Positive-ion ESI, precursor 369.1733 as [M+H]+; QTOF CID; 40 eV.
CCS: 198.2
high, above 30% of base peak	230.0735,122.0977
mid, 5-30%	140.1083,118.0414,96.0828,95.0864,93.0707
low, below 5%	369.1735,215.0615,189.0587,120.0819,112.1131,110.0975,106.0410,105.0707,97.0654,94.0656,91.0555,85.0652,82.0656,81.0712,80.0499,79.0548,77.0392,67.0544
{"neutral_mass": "368.1649", "candidate_formulas": "C9H24ClF3N8O2 (-0.7 ppm), C20H24N4OS (-2.9 ppm), C20H21FN4O2 (+3.2 ppm), C12H26ClFN8S (-3.7 ppm); 70 CHNOPSFCl formulas within 10 ppm", "formula": "C20H21FN4O2", "smiles": "Fc1ccc(Oc2ccc(-c3noc(CCC4CCNCC4)n3)cn2)cc1", "name": "2-(4-fluorophenoxy)-5-{5-[2-(piperidin-4-yl)ethyl]-1,2,4-oxadiazol-3-yl}pyridine"}
